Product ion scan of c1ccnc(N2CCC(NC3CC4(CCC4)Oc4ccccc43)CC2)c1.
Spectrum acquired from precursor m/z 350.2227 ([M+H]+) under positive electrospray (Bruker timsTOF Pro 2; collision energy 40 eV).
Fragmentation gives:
mz,intensity,label
67.054,3,C5H7+
79.054,4,C6H7+
91.054,34,C7H7+
107.049,34,C7H7O+
107.061,11,C6H7N2+
117.070,8,C9H9+
127.055,4,C10H7+
129.069,4,C10H9+
131.050,100,C9H7O+
144.058,3,
145.065,20,C10H9O+
145.101,15,C11H13+
158.073,3,C9H8N3+
161.108,14,C10H13N2+
173.096,30,C12H13O+
178.135,3,C10H16N3+
Ion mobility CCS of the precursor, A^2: 181.4
